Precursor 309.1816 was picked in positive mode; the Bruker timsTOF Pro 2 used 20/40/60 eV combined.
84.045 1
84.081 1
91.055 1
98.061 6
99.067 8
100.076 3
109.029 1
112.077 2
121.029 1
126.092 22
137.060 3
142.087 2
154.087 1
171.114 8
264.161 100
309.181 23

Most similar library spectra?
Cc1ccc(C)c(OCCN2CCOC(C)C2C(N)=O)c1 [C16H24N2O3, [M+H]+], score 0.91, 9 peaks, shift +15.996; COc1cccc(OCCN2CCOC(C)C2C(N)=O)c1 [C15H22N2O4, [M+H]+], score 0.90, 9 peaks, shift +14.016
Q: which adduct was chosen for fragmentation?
[M+H]+
Which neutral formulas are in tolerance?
C16H30ClFS (+0.8 ppm), C9H21F5N6 (-1.5 ppm), C16H24N2O4 (+2.3 ppm), C14H21FN6O (-5.7 ppm), C16H25ClN4 (-8.0 ppm); 22 CHNOPSFCl formulas within 10 ppm
Empirical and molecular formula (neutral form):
C16H24N2O4
Substructure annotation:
amide, tertiary amine, benzene ring, morpholine
Connectivity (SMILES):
CCOc1ccccc1OCCN1CCOC(C)C1C(N)=O
